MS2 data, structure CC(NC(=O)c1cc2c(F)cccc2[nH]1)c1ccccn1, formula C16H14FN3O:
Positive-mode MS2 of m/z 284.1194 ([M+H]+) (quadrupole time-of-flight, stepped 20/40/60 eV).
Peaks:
strong (>30%): 106.0655 107.0295 123.0923
medium (5-30%): 78.0339 134.0407 162.0357 284.1202
weak (<5%): 136.0557 149.0716 266.1093 267.0934
Ion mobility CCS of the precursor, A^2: 166.8
